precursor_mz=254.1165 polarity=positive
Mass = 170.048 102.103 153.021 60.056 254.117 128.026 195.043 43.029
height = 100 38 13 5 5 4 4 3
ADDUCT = [M+H]+
CANDIDATE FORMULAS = C11H16ClN5 (-0.8 ppm), C9H12FN7O (+1.9 ppm), C6H13F2N7O2 (-2.6 ppm); 9 CHNOPSFCl formulas within 5 ppm
FORMULA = C11H16ClN5
FRAGMENTS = 195.043 C8H8ClN4+, 170.048 C7H9ClN3+, 153.021 C7H6ClN2+, 128.026 C6H7ClN+, 60.056 CH6N3+
CLASS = Guanidines
SMILES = CC(C)N=C(N)N=C(N)Nc1ccc(Cl)cc1
NAME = chlorguanide
INSTRUMENT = Orbitrap ID-X
COLLISION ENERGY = NCE 30
